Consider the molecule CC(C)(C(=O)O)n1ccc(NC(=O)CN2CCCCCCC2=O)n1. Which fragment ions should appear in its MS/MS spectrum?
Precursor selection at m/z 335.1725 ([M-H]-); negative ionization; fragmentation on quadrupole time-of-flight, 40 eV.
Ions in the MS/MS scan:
mz,intensity
73.0404,4
82.0405,3
108.0206,7
155.1190,2
165.1039,21
183.1143,100
221.1409,3
249.1362,18
291.1829,2
